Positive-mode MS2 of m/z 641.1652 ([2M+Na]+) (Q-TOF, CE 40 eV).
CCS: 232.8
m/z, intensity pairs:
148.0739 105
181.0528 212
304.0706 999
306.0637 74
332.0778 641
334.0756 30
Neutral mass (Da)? 309.0871. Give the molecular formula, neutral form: C10H14F3N5OS. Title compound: 1-(pyrrolidin-1-yl)-2-{[1-(2,2,2-trifluoroethyl)-1H-1,2,3,4-tetrazol-5-yl]sulfanyl}propan-1-one. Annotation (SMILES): c1(SC(C)C(=O)N2CCCC2)nnnn1CC(F)(F)F.
